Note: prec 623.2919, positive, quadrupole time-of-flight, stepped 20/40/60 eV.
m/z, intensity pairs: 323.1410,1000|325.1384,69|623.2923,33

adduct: [2M+Na]+
formula: C14H24N2O3S
